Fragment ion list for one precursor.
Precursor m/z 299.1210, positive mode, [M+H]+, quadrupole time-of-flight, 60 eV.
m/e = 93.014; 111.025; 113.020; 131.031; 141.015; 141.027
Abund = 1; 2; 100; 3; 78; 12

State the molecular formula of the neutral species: C14H16F2N2O3
Q: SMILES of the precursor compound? O=C(c1ccc(F)cc1F)N1CCN(C(=O)OCC)CC1
